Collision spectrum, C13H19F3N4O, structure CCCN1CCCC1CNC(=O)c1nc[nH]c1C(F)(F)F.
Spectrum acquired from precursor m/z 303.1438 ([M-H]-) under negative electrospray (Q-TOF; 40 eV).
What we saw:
138.011[100] <C5HFN3O->, 219.069[47] <C10H8FN4O->,
151.019[35], 220.076[26] <C10H9FN4O->,
152.028[18] <C6H3FN3O->, 263.130[17] <C13H16FN4O->,
135.018[13] <C4H2F3N2->, 243.125[13] <C13H15N4O->,
199.063[11], 115.011[7] <C4HF2N2->,
172.037[5], 200.072[5],
111.000[5], 95.005[4] <C4FN2->,
158.036[3], 171.068[3],
134.009[3] <C4HF3N2->, 92.025[3] <C4H2N3->,
160.052[3], 221.086[3] <C10H10FN4O->
